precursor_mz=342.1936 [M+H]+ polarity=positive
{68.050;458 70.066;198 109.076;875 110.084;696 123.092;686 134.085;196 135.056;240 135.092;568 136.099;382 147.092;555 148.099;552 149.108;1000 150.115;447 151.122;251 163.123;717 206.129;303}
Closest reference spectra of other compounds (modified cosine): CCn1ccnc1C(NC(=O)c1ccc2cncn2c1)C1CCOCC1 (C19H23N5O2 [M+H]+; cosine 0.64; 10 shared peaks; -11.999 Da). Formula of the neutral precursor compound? C18H23N5O2. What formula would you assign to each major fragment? 163.123 C10H15N2+, 149.108 C9H13N2+, 109.076 C6H9N2+. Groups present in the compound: amide, piperidine, imidazole, pyrimidine. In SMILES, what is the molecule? Cc1nc(C2CCCN(C(=O)c3cc(=O)[nH]c(C4CC4)n3)C2)[nH]c1C. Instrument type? Bruker timsTOF Pro 2. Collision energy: 60 eV. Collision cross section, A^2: 185.9.
